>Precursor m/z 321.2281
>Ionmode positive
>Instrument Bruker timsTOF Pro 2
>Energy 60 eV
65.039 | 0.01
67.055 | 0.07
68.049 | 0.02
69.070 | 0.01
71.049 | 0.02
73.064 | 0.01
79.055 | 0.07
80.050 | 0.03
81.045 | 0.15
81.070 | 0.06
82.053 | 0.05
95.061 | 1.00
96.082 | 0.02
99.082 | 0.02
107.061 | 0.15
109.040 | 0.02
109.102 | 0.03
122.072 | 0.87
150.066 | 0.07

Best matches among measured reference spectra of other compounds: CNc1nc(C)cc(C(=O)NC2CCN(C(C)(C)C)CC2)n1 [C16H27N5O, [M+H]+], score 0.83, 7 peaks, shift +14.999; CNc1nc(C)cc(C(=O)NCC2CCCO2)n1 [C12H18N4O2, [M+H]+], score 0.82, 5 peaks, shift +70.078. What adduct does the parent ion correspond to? [M+H]+. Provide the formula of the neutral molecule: C17H28N4O2. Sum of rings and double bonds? 6. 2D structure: CCC1(CC)C(OC)CC1N(C)C(=O)NCc1ccnc(C)n1. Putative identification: 3-(2,2-diethyl-3-methoxycyclobutyl)-3-methyl-1-[(2-methylpyrimidin-4-yl)methyl]urea.
